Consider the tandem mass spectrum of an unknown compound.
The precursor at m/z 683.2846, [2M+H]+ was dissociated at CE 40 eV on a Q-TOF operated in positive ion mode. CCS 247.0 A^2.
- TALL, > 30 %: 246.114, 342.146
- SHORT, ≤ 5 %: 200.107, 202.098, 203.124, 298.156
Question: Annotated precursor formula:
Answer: C36H39N6O8+
Question: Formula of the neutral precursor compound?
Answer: C18H19N3O4
Question: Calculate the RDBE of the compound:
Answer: 11
Question: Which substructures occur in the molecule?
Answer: carboxylic acid, amide, benzene ring, pyrimidine
Question: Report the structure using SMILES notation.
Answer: CC1(C)CC1(C(=O)O)C(=O)Nc1cccc(Cn2cccnc2=O)c1
